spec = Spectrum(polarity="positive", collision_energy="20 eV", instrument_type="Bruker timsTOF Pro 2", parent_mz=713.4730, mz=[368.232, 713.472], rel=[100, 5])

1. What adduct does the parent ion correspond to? [2M+Na]+
2. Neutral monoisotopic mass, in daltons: 345.2416
3. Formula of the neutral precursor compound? C20H31N3O2
